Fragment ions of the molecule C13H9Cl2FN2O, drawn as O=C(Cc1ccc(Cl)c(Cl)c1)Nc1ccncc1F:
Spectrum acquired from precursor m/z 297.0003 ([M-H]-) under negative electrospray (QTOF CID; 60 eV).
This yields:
ProductMz      norm. int. (%)
91.0287        25.4
111.0354       100.0
119.0259       8.5
184.9571       3.4
